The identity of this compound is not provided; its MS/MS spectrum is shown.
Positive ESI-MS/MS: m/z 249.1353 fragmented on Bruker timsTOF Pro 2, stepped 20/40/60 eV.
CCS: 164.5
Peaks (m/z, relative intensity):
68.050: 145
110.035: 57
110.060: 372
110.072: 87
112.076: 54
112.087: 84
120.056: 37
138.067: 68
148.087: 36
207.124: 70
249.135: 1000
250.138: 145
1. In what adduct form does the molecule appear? [M+H]+
2. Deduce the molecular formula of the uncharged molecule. C12H16N4O2
3. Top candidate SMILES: CCn1cc(NC(=O)Cc2c(C)noc2C)cn1
